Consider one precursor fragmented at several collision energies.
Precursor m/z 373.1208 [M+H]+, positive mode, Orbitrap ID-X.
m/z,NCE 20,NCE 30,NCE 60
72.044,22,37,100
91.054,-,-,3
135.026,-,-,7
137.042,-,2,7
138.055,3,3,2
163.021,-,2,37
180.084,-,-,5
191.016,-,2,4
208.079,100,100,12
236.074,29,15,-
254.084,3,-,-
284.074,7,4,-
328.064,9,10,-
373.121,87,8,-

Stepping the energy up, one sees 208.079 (C11H14NOS+) lose its lead to 72.044 (C3H6NO+).
Formula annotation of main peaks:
328.064 C17H14NO4S+, 236.074 C12H14NO2S+, 208.079 C11H14NOS+, 163.021 C9H7OS+, 72.044 C3H6NO+
State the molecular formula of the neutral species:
C19H20N2O4S
SMILES:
C1c2cc(C(=O)N(C)C)sc2CCC1C(=O)Nc1ccc2c(c1)OCO2
Which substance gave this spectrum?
N5-(2H-1,3-BENZODIOXOL-5-YL)-N2,N2-DIMETHYL-4,5,6,7-TETRAHYDRO-1-BENZOTHIOPHENE-2,5-DICARBOXAMIDE
